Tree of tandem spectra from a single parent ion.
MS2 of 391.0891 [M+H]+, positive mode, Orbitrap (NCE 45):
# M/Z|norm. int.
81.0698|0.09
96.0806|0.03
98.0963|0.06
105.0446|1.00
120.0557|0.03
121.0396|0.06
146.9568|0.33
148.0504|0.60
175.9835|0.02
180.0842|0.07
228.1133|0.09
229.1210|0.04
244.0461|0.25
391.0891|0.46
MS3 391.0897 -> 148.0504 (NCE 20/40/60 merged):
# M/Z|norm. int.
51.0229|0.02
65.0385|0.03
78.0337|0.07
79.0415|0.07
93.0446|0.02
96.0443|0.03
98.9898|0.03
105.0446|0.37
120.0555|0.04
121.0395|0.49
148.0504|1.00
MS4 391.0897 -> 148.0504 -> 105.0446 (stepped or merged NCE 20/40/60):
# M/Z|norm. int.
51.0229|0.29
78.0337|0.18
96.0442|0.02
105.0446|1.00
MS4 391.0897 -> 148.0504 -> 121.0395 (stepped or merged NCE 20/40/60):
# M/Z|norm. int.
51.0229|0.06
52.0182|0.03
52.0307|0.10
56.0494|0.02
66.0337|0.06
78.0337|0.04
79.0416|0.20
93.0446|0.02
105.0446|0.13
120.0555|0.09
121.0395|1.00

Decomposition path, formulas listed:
C17H19N4O3S2+ -(C10H13NO2S2)-> C7H6N3O+ -(CHNO)-> C6H5N2+
C17H19N4O3S2+ -(C10H13NO2S2)-> C7H6N3O+ -(CHN)-> C6H5N2O+
Suggest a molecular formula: C17H18N4O3S2
Please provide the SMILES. O=S(=O)(NC1(c2nc(-c3cccnc3)no2)CCCCC1)c1cccs1
